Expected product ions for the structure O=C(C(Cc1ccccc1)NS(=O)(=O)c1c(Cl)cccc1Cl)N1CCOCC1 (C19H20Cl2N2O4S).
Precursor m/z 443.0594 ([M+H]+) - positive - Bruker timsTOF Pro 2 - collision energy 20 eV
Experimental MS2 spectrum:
>30% | 443.0598, 327.9968
5-30% | 88.0763, 114.0555, 297.0911, 218.1182
<5% | 323.9860, 118.0659
CCS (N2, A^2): 186.9
